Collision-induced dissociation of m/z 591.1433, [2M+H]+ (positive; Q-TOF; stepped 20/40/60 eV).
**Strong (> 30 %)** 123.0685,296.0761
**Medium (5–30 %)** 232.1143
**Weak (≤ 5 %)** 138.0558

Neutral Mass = 295.0678
Formula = C14H14FNO3S
Groups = sulfone, benzene ring, pyridine, aryl fluoride
Smiles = Cn1ccc(CS(=O)(=O)Cc2ccccc2F)cc1=O
